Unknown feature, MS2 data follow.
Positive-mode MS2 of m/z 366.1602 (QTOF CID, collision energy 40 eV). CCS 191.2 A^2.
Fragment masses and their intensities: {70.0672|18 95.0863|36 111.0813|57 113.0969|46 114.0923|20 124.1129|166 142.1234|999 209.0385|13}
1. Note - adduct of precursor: [M+H]+
2. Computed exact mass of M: 365.1522
3. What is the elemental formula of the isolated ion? C16H24N5O3S+
4. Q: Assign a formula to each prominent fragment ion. 142.1234 C8H16NO+, 124.1129 C8H14N+, 113.0969 C7H13O+, 111.0813 C7H11O+, 95.0863 C7H11+
5. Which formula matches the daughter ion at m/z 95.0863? C7H11+
6. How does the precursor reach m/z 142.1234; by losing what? C8H8N4O2S
7. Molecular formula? C16H23N5O3S
8. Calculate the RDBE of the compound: 8
9. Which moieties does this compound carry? alcohol, tertiary amine, benzene ring, pyrrolidine
10. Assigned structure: CCC1(CO)CCCN1Cc1nnnn1-c1ccc(S(C)(=O)=O)cc1
